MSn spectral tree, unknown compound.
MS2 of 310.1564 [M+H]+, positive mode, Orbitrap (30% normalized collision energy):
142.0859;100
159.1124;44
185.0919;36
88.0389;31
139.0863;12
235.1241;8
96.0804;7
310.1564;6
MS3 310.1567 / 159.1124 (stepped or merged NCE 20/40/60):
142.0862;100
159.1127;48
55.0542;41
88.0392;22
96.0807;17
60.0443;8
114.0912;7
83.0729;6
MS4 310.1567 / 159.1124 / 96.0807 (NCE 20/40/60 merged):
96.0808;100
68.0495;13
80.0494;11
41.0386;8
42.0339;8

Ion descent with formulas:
C15H21FN3O3+, minus C8H6FNO gives C7H15N2O2+, minus CH5NO2 gives C6H10N+
Empirical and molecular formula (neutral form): C15H20FN3O3. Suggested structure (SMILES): Cc1cc(F)cc(NC(=O)NC2CCN(CC(=O)O)CC2)c1.
